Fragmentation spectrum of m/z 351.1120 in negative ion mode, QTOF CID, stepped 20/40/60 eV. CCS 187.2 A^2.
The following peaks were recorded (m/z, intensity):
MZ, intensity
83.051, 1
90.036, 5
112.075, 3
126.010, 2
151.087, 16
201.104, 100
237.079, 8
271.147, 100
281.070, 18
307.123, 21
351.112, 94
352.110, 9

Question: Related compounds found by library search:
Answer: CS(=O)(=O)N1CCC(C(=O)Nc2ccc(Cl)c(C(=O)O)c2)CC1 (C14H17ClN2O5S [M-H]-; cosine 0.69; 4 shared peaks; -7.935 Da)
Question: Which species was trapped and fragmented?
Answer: [M-H]-
Question: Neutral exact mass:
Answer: 352.1190
Question: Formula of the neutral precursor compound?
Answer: C17H21ClN2O4
Question: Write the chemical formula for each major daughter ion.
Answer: 307.123 C16H20ClN2O2-; 271.147 C16H19N2O2-; 201.104 C12H13N2O-
Question: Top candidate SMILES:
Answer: CCCC(=O)N1CCCC(C(=O)Nc2ccc(Cl)c(C(=O)O)c2)C1
